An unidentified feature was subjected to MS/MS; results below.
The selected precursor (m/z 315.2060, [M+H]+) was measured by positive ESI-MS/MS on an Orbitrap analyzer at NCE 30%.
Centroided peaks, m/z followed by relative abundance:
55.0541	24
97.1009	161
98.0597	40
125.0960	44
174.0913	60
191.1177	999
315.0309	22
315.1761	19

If [M+H]+ is correct, the neutral compound is 315.2060 - 1.0073 = 314.1987 Da.
My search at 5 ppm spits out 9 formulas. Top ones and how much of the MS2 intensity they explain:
C14H27ClN6 +0.5 ppm, 94%
C9H24F2N8O2 -1.0 ppm, 94%
C19H26N2O2 -2.2 ppm, 100%
C10H28FN6O2P -2.6 ppm, 94%
C12H23FN8O +2.7 ppm, 95%
Most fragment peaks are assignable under C19H26N2O2, so it is kept (-2.2 ppm, RDBE 8).
Annotated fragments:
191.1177 C11H15N2O+, loss of C8H12O
174.0913 C11H12NO+, loss of C8H15NO
125.0960 C8H13O+, loss of C11H14N2O
98.0597 C5H8NO+, loss of C14H19NO
97.1009 C7H13+, loss of C12H14N2O2
Candidate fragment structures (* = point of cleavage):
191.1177 *NCC1CC(=O)N(c2ccccc2)C1
174.0913 *CC1CC(=O)N(c2ccccc2)C1
125.0960 *C(=O)CC1CCCCC1
98.0597 *CC1CC(=O)N(*)C1
Identified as O=C(CC1CCCCC1)NCC1CC(=O)N(c2ccccc2)C1 (molecular formula C19H26N2O2).
